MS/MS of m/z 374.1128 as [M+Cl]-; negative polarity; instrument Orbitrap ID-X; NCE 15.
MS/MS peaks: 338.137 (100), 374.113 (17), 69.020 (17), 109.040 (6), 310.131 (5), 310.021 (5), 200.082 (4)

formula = C16H17N7O2
smiles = n1(C)ccnc1C(=O)c1cccc(NC(=O)CCCn2cnnn2)c1
